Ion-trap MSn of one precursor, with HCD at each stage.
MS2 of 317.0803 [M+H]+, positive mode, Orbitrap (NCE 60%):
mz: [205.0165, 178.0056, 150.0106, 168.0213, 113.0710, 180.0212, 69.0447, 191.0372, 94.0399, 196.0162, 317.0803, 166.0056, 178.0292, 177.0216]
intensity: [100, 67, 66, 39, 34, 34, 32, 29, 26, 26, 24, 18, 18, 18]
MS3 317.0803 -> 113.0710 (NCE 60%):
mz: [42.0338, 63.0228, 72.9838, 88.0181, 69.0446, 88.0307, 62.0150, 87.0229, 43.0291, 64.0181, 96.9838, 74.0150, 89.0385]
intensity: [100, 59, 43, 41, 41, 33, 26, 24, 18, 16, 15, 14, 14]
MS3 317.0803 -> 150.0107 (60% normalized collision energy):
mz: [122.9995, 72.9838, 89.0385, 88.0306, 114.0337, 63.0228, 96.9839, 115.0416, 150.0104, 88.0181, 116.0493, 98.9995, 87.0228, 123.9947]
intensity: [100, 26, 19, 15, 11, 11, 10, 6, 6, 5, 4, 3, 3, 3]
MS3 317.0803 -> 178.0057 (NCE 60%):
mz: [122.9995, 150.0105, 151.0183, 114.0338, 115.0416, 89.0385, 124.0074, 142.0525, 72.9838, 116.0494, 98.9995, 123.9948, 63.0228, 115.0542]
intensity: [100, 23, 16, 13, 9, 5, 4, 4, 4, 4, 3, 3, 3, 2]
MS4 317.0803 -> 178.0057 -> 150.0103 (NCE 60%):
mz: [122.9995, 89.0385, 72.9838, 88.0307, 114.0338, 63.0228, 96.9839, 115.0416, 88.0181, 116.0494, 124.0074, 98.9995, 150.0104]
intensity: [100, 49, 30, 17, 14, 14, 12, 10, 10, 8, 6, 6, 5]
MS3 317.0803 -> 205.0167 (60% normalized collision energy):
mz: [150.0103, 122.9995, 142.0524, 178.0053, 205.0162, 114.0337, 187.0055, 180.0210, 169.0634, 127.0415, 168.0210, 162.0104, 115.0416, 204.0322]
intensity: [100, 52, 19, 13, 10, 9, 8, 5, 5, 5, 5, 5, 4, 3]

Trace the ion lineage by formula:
C15H14ClN4O2+ -(C5H8N2O)-> C10H6ClN2O+
Formula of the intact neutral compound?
C15H13ClN4O2
Compound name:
8-chloro-4-(4-morpholinyl)pyrimido[4,5-b][1,4]benzoxazepine
Assigned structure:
Clc1ccc2c(c1)C=Nc1c(ncnc1N1CCOCC1)O2
